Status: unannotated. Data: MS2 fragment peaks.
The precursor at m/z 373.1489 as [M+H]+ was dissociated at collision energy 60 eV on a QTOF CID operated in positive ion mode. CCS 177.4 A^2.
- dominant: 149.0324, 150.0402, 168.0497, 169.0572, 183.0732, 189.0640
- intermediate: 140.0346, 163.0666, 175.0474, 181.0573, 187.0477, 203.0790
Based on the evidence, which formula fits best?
C16H19F3N4O3
Propose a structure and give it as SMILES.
COCc1cc(C(=O)N(C)CC2CCc3nc(C(F)(F)F)cn3C2)no1
